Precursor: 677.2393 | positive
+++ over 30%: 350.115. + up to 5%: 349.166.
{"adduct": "[2M+Na]+", "formula": "C14H21N3O4S", "precursor_ion": "C28H42N6NaO8S2+", "smiles": "COc1ccc(NC(=O)CC2CS(=O)(=O)CCN2C)c(C)n1", "instrument": "Bruker timsTOF Pro 2", "collision_energy": "20 eV", "ccs": "293.2"}
